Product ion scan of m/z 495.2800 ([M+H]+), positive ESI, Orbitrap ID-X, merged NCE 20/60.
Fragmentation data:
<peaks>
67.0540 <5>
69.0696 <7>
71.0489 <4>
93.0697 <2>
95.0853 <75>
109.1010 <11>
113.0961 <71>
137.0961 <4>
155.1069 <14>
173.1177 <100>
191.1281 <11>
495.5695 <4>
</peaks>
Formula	C23H42O11
Precursor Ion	C23H43O11+
Fragments	191.1281 C9H19O4+, 173.1177 C9H17O3+, 155.1069 C9H15O2+, 113.0961 C7H13O+, 109.1010 C8H13+, 95.0853 C7H11+, 69.0696 C5H9+, 67.0540 C5H7+
Smiles	CCC(C)C(CC(O)CC(=O)O)OC(=O)CC(O)CC(OC1OC(CO)C(O)C1O)C(C)CC
